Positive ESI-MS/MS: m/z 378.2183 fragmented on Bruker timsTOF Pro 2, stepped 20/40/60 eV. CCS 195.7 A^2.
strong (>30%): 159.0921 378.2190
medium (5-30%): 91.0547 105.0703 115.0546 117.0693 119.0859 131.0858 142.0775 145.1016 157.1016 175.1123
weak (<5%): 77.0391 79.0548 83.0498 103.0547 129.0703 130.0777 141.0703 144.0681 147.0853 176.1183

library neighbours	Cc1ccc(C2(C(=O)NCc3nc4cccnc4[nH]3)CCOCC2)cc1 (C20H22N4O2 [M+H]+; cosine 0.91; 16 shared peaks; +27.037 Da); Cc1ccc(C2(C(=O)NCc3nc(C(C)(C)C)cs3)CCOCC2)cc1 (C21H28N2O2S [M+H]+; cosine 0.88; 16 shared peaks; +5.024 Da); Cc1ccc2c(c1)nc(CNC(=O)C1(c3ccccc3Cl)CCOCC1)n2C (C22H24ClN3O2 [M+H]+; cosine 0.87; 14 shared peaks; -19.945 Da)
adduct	[M+H]+
formula	C23H27N3O2
fragments	159.0921 C10H11N2+; 131.0858 C10H11+; 105.0703 C8H9+
rdbe	12
groups	amide, benzene ring, imidazole
smiles	Cc1ccc2c(c1)nc(CNC(=O)C1(c3ccccc3C)CCOCC1)n2C
name	N-[(1,5-dimethyl-1H-1,3-benzodiazol-2-yl)methyl]-4-(2-methylphenyl)oxane-4-carboxamide
